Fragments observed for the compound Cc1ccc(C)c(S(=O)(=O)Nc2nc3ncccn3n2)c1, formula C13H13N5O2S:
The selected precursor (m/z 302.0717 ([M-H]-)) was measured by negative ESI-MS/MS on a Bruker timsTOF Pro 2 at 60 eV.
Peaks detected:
abundant, above 30% of base peak: 63.9635 [O2S-] 92.0256 92.0308 105.0723 [C8H9-] 134.0472 [C5H4N5-]
less abundant, 5-30%: 94.0408 105.0361 106.0296 119.0345 119.0390 121.0671 145.0747 151.0216 169.0303
low abundance, below 5%: 133.0392 209.0420
